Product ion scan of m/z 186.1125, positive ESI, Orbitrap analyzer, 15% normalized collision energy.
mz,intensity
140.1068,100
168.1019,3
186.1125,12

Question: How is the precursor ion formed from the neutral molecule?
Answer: [M+H]+
Question: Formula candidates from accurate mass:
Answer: C9H15NO3 (+0.2 ppm)
Question: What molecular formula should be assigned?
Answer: C9H15NO3
Question: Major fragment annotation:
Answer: 168.1019 C9H14NO2+; 140.1068 C8H14NO+
Question: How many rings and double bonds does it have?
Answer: 3
Question: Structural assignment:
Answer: CC(C)C(C(=O)O)N1CCCC1=O
